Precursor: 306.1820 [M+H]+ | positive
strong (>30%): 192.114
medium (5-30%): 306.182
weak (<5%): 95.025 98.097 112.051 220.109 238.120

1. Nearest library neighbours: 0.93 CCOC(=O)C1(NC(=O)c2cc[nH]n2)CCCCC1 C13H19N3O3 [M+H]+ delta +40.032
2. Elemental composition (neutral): C16H23N3O3
3. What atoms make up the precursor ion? C16H24N3O3+
4. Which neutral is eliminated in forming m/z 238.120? C5H8
5. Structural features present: carboxylic acid, amide, pyrazole
6. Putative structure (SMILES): O=C(NC1(C(=O)O)CCCCC1)c1ccnn1CC1CCC1
7. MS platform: Bruker timsTOF Pro 2
8. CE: 20 eV
9. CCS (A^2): 176.6
